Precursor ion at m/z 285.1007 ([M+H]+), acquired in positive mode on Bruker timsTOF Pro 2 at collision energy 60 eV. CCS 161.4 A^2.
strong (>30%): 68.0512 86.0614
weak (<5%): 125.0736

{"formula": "C13H17ClN2O3", "fragments": "86.0614 C4H8NO+, 68.0512 C4H6N+", "smiles": "O=C(NCCOc1cccc(Cl)c1)C1CC(O)CN1"}
